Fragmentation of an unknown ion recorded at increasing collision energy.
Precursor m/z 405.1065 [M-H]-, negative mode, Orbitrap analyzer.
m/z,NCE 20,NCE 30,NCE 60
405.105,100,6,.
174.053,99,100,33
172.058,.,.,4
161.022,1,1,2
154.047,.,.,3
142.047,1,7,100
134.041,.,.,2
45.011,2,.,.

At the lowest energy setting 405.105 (C20H16F3N2O4-) is the base peak; at the highest, 142.047 (C7H6F2N-) is.
- Note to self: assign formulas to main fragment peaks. 174.053 C8H7F3N-, 142.047 C7H6F2N-
- What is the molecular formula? C20H17F3N2O4
- Output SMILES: COc1cccc2c1c(O)c(C(=O)N(C)c1ccc(C(F)(F)F)cc1)c(=O)n2C
- Which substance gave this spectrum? Tasquinimod
